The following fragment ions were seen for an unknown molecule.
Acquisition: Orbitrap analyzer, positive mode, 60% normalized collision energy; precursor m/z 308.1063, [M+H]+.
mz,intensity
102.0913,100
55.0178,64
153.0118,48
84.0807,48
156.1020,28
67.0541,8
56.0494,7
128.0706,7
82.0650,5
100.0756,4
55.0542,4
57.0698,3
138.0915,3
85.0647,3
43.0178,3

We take [M+H]+, so the intact neutral weighs 308.1063 - 1.0073 = 307.0990 Da.
25 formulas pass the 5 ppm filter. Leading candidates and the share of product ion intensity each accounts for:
C14H17N3O3S -0.1 ppm, 100%
C13H19ClFNO4 +1.2 ppm, 100%
C8H18N7O2PS +3.2 ppm, 100%
C11H18FN3O4S -3.8 ppm, 100%
Parsimony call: C14H17N3O3S (-0.1 ppm, RDBE 8) beats C13H19ClFNO4, which covers the fragments equally but needs more heteroatom kinds.
Diagnostic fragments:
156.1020 C8H14NO2+, loss of C6H4N2OS
153.0118 C6H5N2OS+, loss of C8H13NO2
102.0913 C5H12NO+, loss of C9H6N2O2S
84.0807 C5H10N+, loss of C9H8N2O3S
67.0541 C5H7+, loss of C9H11N3O3S
56.0494 C3H6N+, loss of C11H12N2O3S
55.0178 C3H3O+, loss of C11H15N3O2S
In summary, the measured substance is O=C(CCn1cnc2sccc2c1=O)N1CCC(CO)C1, of composition C14H17N3O3S.
